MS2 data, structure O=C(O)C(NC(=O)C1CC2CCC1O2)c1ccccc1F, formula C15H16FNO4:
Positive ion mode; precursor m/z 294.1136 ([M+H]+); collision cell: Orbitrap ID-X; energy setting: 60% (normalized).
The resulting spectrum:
ms2 = {
    41.038: (0.04, "C3H5+"),
    53.038: (0.17, "C4H5+"),
    55.018: (0.06, "C3H3O+"),
    67.054: (0.15, "C5H7+"),
    69.070: (0.10, "C5H9+"),
    79.054: (1.00, "C6H7+"),
    81.033: (0.57, "C5H5O+"),
    81.070: (0.05, "C6H9+"),
    83.049: (0.03, "C5H7O+"),
    95.049: (0.16, "C6H7O+"),
    97.045: (0.16, "C6H6F+"),
    97.064: (0.12, "C6H9O+"),
    124.055: (0.22, "C7H7FN+"),
    125.039: (0.21, "C7H6FO+"),
    153.034: (0.07, "C8H6FO2+")
}
